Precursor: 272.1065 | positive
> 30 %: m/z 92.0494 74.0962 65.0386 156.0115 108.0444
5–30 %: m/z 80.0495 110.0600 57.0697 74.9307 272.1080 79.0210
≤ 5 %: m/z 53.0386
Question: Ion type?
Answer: [M+H]+
Question: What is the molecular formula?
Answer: C11H17N3O3S
Question: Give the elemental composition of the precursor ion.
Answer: C11H18N3O3S+
Question: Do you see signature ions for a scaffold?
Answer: 57.0697 = butyl cation
Question: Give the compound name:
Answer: Carbutamide
Question: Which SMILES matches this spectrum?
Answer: S(=O)(=O)(NC(=O)NCCCC)c1ccc(N)cc1
Question: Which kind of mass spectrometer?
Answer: Orbitrap ID-X, MSn scans merged into one pseudo-MS2
Question: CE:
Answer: merged NCE 15/20/40/60
